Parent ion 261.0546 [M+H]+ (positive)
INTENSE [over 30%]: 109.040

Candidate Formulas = C15H10F2S (+0.8 ppm), C12H9ClN4O (+3.2 ppm), C11H14Cl2N2O (-3.8 ppm), C7H9ClF4N4 (+8.2 ppm); 43 CHNOPSFCl formulas within 10 ppm
Formula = C12H9ClN4O
Rdbe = 10
Smiles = Cc1cc(-c2nc(-c3cccc(Cl)c3)no2)[nH]n1
Instrument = Bruker timsTOF Pro 2
Collision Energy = 40 eV
Ccs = 158.2
